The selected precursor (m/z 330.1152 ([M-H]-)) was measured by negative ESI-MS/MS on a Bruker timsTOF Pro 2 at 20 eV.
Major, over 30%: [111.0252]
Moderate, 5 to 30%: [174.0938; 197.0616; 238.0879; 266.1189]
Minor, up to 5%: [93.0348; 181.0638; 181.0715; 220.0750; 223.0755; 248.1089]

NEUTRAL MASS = 331.1220
FRAGMENTS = 266.1189 C17H16NO2-; 197.0616 C10H10FO3-; 111.0252 C6H4FO-
FORMULA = C18H18FNO4
SMILES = O=C(O)C1c2ccccc2OCCN1CCOc1ccccc1F
